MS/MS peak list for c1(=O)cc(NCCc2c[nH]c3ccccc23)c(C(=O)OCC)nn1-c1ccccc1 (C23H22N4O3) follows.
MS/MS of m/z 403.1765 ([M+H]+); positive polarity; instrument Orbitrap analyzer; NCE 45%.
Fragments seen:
# low
95.049, 104.049, 105.045, 132.081, 188.082, 232.072, 240.077, 339.124
# mid
130.065, 244.072, 260.103
# high
144.081
